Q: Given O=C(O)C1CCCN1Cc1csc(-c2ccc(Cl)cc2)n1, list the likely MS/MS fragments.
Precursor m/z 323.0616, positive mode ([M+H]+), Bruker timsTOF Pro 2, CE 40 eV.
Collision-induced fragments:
major, > 30 %:
207.999 [C10H7ClNS+]
moderate, 5–30 %:
70.995; 138.012
minor, ≤ 5 %:
180.988
Collision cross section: 173.3
